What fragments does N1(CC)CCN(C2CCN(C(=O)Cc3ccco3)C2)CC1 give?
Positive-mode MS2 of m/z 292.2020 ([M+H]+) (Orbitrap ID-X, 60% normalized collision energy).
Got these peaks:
* 70.065 = 100.0 C4H8N+
* 81.033 = 56.3 C5H5O+
* 96.044 = 51.9 C5H6NO+
* 112.099 = 19.9 C6H12N2+
* 97.076 = 18.5 C5H9N2+
* 72.081 = 17.0 C4H10N+
* 68.049 = 15.8 C4H6N+
* 115.123 = 11.7 C6H15N2+
